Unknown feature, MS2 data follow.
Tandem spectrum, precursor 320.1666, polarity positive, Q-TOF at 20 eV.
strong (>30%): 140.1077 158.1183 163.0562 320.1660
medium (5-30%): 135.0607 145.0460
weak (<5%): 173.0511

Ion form [M+H]+; neutral M computed as 320.1666 - 1.0073 = 319.1593.
Got 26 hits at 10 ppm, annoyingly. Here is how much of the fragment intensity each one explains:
C18H22FNO3 +3.0 ppm, 100%
C8H20F3N7O3 +4.2 ppm, 66%
C21H21NO2 +6.6 ppm, 95%
m/z 135.0607 unexplained by C21H21NO2; explained by C18H22FNO3 as C9H8F+.
Of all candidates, C18H22FNO3 explains the product ions best (+3.0 ppm, RDBE 8).
My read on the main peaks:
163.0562 C10H8FO+, loss of C8H15NO2
158.1183 C8H16NO2+, loss of C10H7FO
145.0460 C10H6F+, loss of C8H17NO3
140.1077 C8H14NO+, loss of C10H9FO2
135.0607 C9H8F+, loss of C9H15NO3
Explained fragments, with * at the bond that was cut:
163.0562 *C(=O)C1CC1c1ccc(F)cc1
158.1183 *N1CCCCC1CCC(=O)O
135.0607 *C1CC1c1ccc(F)cc1
Assigned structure O=C(O)CCC1CCCCN1C(=O)C1CC1c1ccc(F)cc1; molecular formula C18H22FNO3.
Caveat: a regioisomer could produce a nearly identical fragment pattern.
